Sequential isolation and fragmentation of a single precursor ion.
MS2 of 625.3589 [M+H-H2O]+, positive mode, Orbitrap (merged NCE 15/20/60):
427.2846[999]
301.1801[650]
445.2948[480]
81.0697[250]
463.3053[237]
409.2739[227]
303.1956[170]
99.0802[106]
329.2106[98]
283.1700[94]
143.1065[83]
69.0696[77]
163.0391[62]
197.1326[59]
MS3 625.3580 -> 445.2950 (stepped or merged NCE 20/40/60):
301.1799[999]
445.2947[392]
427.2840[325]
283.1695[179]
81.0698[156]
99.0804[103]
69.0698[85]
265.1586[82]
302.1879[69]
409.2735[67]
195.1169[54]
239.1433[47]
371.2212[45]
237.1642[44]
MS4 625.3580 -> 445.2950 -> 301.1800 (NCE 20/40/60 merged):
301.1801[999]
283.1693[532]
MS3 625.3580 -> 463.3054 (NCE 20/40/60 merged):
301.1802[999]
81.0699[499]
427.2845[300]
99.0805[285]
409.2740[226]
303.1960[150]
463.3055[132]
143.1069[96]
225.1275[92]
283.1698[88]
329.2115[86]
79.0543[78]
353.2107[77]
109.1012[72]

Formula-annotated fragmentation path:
C33H53O11+ -(C6H12O6)-> C27H41O5+ -(C8H16O2)-> C19H25O3+
C33H53O11+ -(C6H10O5)-> C27H43O6+
Formula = C33H54O12
Class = Steroids and steroid derivatives / Bile acids, alcohols and derivatives
Np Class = Terpenoids / Steroids
Smiles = CC(C)(CCC(O)C(C)(O)C1CCC2(O)C3=CC(=O)C4CC(O)C(O)CC4(C)C3CCC12C)OC1OC(CO)C(O)C(O)C1O
